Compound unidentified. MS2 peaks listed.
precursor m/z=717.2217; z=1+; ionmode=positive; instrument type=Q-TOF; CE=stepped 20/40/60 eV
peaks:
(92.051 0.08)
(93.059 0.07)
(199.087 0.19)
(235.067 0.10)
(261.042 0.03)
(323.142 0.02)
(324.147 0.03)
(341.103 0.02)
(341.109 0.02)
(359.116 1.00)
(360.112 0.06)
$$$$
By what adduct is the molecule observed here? [2M+H]+
Which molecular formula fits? C19H19ClN2O3
Deduced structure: O1C2CCC1C(C(=O)Nc1ccc(OCc3cccnc3)c(Cl)c1)C2
